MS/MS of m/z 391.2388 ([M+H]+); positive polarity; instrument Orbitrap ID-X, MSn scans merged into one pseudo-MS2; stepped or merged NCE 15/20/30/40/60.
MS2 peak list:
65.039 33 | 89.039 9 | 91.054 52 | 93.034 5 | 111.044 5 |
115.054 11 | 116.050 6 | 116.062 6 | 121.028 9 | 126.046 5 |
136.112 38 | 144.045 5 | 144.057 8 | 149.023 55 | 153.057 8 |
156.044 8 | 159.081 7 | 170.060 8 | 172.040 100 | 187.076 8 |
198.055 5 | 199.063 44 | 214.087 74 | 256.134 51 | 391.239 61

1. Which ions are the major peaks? 256.134 C16H18NO2+; 214.087 C13H12NO2+; 91.054 C7H7+
2. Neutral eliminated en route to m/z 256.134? C9H13N
3. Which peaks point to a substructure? 91.054 = benzyl/tropylium
4. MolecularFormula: C25H30N2O2
5. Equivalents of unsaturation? 12
6. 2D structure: CC(C)c1cc(C=C(C#N)C(=O)NCCCc2ccccc2)cc(C(C)C)c1O
